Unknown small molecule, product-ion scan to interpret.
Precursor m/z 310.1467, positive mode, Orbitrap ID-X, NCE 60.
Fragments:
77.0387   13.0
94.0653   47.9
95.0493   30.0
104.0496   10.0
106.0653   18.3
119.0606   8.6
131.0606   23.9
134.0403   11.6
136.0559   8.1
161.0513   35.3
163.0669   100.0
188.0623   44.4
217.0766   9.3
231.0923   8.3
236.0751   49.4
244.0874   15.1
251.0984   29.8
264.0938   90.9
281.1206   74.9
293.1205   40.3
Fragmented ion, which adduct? [M+H]+
Anyone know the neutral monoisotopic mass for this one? 309.1390
Looking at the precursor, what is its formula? C17H17FN5+
Q: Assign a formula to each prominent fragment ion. 281.1206 C16H14FN4+, 264.0938 C16H11FN3+, 94.0653 C6H8N+
Note: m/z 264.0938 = C16H11FN3+
Assign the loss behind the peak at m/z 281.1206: CH3N
Anything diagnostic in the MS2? 77.0387 = phenyl
Formula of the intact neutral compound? C17H16FN5
Unsaturation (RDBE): 12
Which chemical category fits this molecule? Benzenoids > Benzene and substituted derivatives > Phenylmethylamines
Substructure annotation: primary amine, aniline nitrogen, benzene ring, pyrimidine, aryl fluoride
Structure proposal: NCc1ccc(Nc2ncc(F)c(Nc3ccccc3)n2)cc1
